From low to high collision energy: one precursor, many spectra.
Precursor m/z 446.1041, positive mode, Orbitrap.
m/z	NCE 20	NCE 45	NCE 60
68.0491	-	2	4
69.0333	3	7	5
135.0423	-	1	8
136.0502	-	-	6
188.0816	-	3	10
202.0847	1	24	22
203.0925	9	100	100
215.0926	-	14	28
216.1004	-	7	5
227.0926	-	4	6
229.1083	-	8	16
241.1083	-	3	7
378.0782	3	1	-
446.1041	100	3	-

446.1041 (C20H21ClN5O3S+) dominates at low energy and 203.0925 (C10H11N4O+) at high energy.
ADDUCT	[M+H]+
FRAGMENTS	229.1083 C12H13N4O+; 215.0926 C11H11N4O+; 203.0925 C10H11N4O+
FORMULA	C20H20ClN5O3S
SMILES	O=S(=O)(c1cccc(Cl)c1)N1CCN(c2ccc(-c3noc(C4CC4)n3)cn2)CC1
